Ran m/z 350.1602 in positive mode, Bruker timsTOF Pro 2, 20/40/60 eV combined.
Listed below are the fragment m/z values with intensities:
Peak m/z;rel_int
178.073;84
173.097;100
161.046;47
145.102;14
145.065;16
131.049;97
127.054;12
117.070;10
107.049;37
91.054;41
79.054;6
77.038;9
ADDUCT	[M+H]+
FORMULA	C19H19N5O2
GROUPS	amide, benzene ring, pyrimidine
SMILES	Cc1ccnc2nc(C(=O)NC3CC4(CCC4)Oc4ccccc43)nn12
